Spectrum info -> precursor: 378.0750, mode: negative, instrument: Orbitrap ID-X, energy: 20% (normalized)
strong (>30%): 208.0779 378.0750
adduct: [M+Cl]-
neutral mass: 343.1042
precursor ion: C19H18ClFNO2S-
fragments: 208.0779 C11H11FNO2-
formula: C19H18FNO2S
rdbe: 11
groups: amide; alcohol; benzene ring; thiophene; aryl fluoride
smiles: CC(O)(CNC(=O)Cc1ccc(F)cc1)c1cc2ccccc2s1
name: N-[2-(1-benzothiophen-2-yl)-2-hydroxypropyl]-2-(4-fluorophenyl)acetamide
